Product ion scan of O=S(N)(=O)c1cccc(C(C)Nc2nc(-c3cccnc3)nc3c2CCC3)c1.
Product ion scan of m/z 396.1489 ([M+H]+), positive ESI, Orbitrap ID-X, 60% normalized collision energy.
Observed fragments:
103.054=12% C8H7+; 104.062=6% C8H8+; 105.044=9%; 105.069=7% C8H9+; 109.076=24%; 186.103=13%; 196.087=23% C12H10N3+; 213.114=100%
